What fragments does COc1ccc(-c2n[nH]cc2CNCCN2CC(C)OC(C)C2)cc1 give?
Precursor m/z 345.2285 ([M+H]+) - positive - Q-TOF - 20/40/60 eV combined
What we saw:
strong (>30%): 142.123 [C8H16NO+] 159.150 [C8H19N2O+] 187.087 [C11H11N2O+]
medium (5-30%): 145.055 160.076 170.061 [C11H8NO+] 172.064 [C10H8N2O+] 345.229 [C19H29N4O2+]
